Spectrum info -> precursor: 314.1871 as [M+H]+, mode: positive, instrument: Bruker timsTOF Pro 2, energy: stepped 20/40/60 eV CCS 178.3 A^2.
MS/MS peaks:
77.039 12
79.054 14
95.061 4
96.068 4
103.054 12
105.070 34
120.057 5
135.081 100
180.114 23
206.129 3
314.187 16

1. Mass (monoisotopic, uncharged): 313.1790
2. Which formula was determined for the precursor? C18H24N3O2+
3. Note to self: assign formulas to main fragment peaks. 180.114 C9H14N3O+; 135.081 C9H11O+; 105.070 C8H9+
4. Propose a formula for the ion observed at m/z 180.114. C9H14N3O+
5. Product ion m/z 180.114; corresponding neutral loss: C9H10O
6. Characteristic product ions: 77.039 = phenyl
7. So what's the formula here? C18H23N3O2
8. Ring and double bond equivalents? 9
9. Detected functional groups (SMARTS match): methoxy; aniline nitrogen; benzene ring; pyridine; morpholine
10. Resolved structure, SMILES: COc1ccccc1C(C)Nc1ccc(N2CCOCC2)cn1
